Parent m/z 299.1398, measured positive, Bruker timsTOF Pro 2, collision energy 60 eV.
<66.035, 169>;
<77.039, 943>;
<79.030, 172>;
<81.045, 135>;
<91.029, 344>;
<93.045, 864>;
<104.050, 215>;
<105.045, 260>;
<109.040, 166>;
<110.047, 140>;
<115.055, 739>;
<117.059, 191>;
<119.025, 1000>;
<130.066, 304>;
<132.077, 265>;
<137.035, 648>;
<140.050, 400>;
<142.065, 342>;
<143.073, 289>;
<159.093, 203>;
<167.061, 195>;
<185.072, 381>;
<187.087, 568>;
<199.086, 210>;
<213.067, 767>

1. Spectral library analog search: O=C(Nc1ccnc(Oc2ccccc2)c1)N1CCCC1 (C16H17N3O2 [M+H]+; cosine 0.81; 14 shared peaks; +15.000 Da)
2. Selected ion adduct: [M+H]+
3. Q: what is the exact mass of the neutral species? 298.1317
4. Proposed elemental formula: C17H18N2O3
5. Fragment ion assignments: 213.067 C12H9N2O2+; 187.087 C11H11N2O+; 185.072 C11H9N2O+; 140.050 C10H6N+; 137.035 C6H5N2O2+; 119.025 C6H3N2O+; 93.045 C5H5N2+; 77.039 C6H5+
6. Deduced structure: O1CCCC(C(=O)Nc2ccc(Oc3ccccc3)nc2)C1
